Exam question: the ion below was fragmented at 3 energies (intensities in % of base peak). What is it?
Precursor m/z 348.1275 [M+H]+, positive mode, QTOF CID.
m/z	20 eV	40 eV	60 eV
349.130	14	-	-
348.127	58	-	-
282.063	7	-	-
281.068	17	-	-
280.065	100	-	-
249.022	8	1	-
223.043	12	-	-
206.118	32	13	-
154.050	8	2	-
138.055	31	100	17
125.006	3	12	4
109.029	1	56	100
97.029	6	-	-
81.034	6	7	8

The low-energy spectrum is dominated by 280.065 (C13H14NO4S+), the high-energy spectrum by 109.029 (C6H5O2+).
1. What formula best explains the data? C18H21NO4S
2. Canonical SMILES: CN(C(=O)c1occc1CS(=O)(=O)c1ccccc1)C1CCCC1
3. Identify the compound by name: 3-[(benzenesulfonyl)methyl]-N-cyclopentyl-N-methylfuran-2-carboxamide
